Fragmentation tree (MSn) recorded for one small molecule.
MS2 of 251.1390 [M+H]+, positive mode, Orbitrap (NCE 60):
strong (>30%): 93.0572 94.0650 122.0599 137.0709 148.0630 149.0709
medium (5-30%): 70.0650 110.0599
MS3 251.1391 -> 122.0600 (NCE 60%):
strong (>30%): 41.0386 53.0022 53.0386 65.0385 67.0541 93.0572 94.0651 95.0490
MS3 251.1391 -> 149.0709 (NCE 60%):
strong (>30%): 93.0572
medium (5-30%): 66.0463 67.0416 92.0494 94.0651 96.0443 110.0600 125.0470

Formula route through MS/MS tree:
C13H19N2O3+ -(C6H11NO2)-> C7H8NO+
C13H19N2O3+ -(C5H10O2)-> C8H9N2O+
Question: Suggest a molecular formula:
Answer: C13H18N2O3
Question: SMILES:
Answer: c1ncc(C(=O)NC(CC(C)C)C(=O)O)cc1C
